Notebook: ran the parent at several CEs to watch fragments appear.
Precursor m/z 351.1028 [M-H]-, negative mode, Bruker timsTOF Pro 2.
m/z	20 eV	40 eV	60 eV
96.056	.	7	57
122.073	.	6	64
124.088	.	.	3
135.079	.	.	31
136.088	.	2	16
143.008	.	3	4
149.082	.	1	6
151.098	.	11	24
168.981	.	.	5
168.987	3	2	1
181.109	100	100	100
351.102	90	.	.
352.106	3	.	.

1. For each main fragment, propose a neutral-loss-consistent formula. 181.109 C8H13N4O-, 151.098 C7H11N4-, 136.088 C7H10N3-, 122.073 C6H8N3-, 96.056 C4H6N3-
2. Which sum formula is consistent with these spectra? C16H18ClFN4O2
3. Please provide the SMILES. C(C(=O)NCC1CCOC1c1nnc(C)[nH]1)c1ccc(F)cc1Cl
